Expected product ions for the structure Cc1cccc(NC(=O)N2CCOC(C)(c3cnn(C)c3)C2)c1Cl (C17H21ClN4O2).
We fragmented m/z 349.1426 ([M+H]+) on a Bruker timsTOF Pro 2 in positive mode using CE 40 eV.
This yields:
dominant (above 30% of base peak): 121.0769 [C7H9N2+],137.0956,139.0875 [C7H11N2O+],182.1298 [C9H16N3O+] | intermediate (5-30%): 100.0768 [C5H10NO+],123.0924 [C7H11N2+],146.0721 [C8H8N3+],190.0982 [C10H12N3O+]
